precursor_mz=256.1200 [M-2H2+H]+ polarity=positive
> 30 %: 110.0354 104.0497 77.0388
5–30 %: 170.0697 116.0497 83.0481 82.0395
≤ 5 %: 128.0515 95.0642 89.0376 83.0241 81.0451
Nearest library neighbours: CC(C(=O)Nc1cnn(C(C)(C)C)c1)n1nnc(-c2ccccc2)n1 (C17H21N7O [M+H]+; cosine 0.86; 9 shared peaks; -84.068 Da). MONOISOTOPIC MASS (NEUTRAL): 259.1433. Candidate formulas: C13H17N5O (+2.8 ppm), C7H19F2N5O3 (-6.1 ppm), C8H17F4N5 (+7.8 ppm); 8 CHNOPSFCl formulas within 10 ppm. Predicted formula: C13H17N5O. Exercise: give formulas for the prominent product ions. 110.0354 C4H4N3O+; 104.0497 C7H6N+; 83.0241 C3H3N2O+; 82.0395 C3H4N3+; 77.0388 C6H5+. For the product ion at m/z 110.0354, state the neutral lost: C9H10N2. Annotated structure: n1cccc(C(C)NC(=O)Nc2cnn(CC)c2)c1. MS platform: Bruker timsTOF Pro 2. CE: 60 eV. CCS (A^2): 162.1.
